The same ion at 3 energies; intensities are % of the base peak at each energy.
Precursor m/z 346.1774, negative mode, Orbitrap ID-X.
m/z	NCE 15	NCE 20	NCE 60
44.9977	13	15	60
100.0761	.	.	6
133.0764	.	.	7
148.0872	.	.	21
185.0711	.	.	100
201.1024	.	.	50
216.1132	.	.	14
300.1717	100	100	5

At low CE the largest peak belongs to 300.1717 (C17H22N3O2-); by high CE, 185.0711 (C11H9N2O-) is largest.
adduct	[M+HCOO]-
fragments	300.1717 C17H22N3O2-; 216.1132 C12H14N3O-; 201.1024 C12H13N2O-; 185.0711 C11H9N2O-; 148.0872 C8H10N3-
formula	C17H23N3O2
smiles	CCCCC(=O)NN=C(C)c1cccc(NC(=O)C2CC2)c1
